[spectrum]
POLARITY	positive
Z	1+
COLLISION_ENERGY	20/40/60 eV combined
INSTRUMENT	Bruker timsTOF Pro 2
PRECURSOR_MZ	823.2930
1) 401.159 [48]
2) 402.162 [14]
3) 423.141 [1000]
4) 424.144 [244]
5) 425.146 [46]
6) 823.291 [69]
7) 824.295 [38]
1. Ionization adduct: [2M+Na]+
2. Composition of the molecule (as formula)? C21H19F3N4O
